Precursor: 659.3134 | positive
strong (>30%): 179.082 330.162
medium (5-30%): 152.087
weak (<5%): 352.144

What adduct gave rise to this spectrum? [2M+H]+. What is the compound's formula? C18H20FN3O2. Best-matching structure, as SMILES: c1(F)cccc2c1CN(C(=O)c1n[nH]c3c1CC(C)OC3C)CC2. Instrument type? Bruker timsTOF Pro 2. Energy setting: 20/40/60 eV combined. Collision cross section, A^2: 262.1.
